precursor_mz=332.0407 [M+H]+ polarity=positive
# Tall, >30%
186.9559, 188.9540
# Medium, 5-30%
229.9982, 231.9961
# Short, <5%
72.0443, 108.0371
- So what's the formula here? C12H15BrFN3O2
- Peak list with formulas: 229.9982 C9H10BrFN+, 186.9559 C7H5BrF+
- Structure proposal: CN(CCC(=O)NC(N)=O)Cc1cc(Br)ccc1F
- Molecule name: (3-{[(5-bromo-2-fluorophenyl)methyl](methyl)amino}propanoyl)urea
- Which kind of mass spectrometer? Bruker timsTOF Pro 2
- CE: 40 eV
- Collision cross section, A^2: 164.3
